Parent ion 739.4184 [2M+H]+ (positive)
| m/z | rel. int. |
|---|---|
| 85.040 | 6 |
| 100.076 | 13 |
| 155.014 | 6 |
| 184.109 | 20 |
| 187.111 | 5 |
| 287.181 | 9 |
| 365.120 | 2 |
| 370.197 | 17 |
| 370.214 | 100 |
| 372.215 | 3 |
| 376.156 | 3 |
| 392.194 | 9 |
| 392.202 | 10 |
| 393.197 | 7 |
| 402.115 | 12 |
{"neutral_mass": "369.2052", "formula": "C21H27N3O3", "fragments": "370.214 C21H28N3O3+; 187.111 C13H15O+; 184.109 C8H14N3O2+; 100.076 C5H10NO+; 85.040 C3H5N2O+", "smiles": "COC1CC(c2nnc(C)o2)N(C(=O)CC=Cc2ccc(C(C)C)cc2)C1", "instrument": "Bruker timsTOF Pro 2", "collision_energy": "40 eV", "ccs": "267.7"}
